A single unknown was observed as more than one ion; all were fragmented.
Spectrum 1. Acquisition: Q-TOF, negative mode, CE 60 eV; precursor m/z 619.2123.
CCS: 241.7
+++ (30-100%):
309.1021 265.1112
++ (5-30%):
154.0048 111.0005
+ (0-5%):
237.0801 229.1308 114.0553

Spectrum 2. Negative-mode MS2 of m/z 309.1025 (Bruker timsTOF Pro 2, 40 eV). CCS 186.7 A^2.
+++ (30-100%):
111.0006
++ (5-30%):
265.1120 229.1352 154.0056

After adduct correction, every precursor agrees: 310.1098 from 619.2123 as [2M-H]-; 310.1098 from 309.1025 as [M-H]-.
From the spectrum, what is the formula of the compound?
C15H19ClN2O3
Peak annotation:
from the [2M-H]- precursor, 265.1112 C14H18ClN2O-; 154.0048 C7H5ClNO-; 111.0005 C6H4Cl-
Suggested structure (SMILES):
CC(C(=O)O)N1CCCN(C(=O)c2ccc(Cl)cc2)CC1
